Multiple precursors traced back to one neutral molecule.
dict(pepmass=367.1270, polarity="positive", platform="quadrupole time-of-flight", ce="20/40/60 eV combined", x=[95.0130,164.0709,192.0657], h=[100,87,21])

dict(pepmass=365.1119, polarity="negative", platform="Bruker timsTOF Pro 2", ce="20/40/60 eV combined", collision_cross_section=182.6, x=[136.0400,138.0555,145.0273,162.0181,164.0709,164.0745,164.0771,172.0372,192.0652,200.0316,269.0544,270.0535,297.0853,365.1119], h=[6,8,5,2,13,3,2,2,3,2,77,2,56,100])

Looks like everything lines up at 366.1197 from 367.1270 as [M+H]+, 366.1192 from 365.1119 as [M-H]- neutral.
Provide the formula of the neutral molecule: C18H17F3N2O3
Which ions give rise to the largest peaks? from the [M-H]- precursor, 297.0853 C14H12F3N2O2-; 269.0544 C12H8F3N2O2-; 164.0709 C9H10NO2-; 138.0555 C7H8NO2-; 136.0400 C7H6NO2-
Structure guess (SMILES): O=C(NCc1cccc(C(F)(F)F)c1)C1CCCN1C(=O)c1ccco1
Which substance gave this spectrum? 1-(furan-2-carbonyl)-N-{[3-(trifluoromethyl)phenyl]methyl}pyrrolidine-2-carboxamide
